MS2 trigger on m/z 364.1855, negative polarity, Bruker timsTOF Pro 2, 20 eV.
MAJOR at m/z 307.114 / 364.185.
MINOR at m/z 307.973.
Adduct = [M-H]-
Candidate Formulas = C22H27N3S (+0.6 ppm), C19H25F2N3O2 (+3.5 ppm), C17H33FNO2PS (-7.1 ppm), C14H28FN5O3S (+8.5 ppm); 43 CHNOPSFCl formulas within 10 ppm
Formula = C19H25F2N3O2
Fragments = 307.114 C15H15F2N3O2-
Smiles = Cn1cc(C(=O)Nc2cc(F)c(OC(C)(C)C)c(F)c2)c(C(C)(C)C)n1
